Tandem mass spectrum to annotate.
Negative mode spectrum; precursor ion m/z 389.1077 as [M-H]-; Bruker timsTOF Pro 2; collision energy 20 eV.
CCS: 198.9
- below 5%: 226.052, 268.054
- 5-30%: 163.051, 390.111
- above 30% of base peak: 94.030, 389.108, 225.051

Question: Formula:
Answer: C21H18N4O2S
Question: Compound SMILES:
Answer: O=C(NCCn1ccccc1=O)c1cn(-c2ccccc2)nc1-c1cccs1
